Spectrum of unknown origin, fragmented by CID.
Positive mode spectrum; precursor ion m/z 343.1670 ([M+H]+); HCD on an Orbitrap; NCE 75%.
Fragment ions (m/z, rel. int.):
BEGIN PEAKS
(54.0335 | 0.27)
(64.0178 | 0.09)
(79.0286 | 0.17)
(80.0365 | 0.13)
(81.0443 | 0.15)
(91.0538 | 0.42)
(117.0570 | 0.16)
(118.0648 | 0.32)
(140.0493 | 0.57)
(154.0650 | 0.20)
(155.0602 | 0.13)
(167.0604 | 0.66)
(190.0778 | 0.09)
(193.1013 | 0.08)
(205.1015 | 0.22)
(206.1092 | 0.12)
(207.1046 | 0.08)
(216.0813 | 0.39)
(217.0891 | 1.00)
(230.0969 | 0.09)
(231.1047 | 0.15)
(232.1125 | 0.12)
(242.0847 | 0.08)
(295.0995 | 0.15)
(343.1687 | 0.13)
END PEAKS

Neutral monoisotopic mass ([M+H]+): 343.1670 - 1.0073 = 342.1597 Da
At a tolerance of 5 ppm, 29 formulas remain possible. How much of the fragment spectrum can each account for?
C9H23FN8O3S -0.2 ppm, 83%
C20H18N6 +1.3 ppm, 97%
C10H27N6O3PS -1.7 ppm, 80%
C17H19FN6O -2.1 ppm, 89%
C12H22N8O2S +3.2 ppm, 86%
In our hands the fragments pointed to C20H18N6: +1.3 ppm, RDBE 15.
Can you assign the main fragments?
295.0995 C19H11N4+, loss of CH8N2
91.0538 C7H7+, loss of C13H12N6
Output: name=8-amino-2,3-bis(4-methylphenyl)pyrazino[2,3-d]pyridazin-5-ylamine; formula=C20H18N6; smiles=Cc1ccc(-c2nc3c(N)nnc(N)c3nc2-c2ccc(C)cc2)cc1
